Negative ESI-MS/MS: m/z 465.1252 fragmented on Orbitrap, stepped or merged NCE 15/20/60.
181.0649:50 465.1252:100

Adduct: [M+Cl]-
Candidate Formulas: C22H26N2O5S (-1.0 ppm), C17H25Cl2FN8 (-1.2 ppm), C15H32ClN4O4PS (-2.9 ppm); 105 CHNOPSFCl formulas within 5 ppm
Formula: C22H26N2O5S
Smiles: COC1(CNC(=O)C2c3ccccc3Oc3ccccc32)CCN(S(C)(=O)=O)CC1
